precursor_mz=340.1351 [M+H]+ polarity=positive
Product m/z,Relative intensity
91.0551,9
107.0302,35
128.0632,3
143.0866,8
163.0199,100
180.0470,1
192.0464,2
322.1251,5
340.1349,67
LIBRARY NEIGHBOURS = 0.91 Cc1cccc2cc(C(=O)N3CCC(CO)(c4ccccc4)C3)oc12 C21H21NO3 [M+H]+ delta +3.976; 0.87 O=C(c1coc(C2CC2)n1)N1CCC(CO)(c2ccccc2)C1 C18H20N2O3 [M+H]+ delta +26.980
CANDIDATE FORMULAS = C20H18FNO3 (+2.2 ppm), C17H23Cl2N3 (+2.7 ppm), C18H20F3NS (+2.9 ppm), C23H17NO2 (+5.6 ppm); 55 CHNOPSFCl formulas within 10 ppm
FORMULA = C20H18FNO3
FRAGMENTS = 322.1251 C20H17FNO2+; 163.0199 C9H4FO2+; 107.0302 C7H4F+
SMILES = O=C(c1cc2cc(F)ccc2o1)N1CC(O)C(Cc2ccccc2)C1
INSTRUMENT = Bruker timsTOF Pro 2
COLLISION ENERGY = stepped 20/40/60 eV
CCS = 178.1
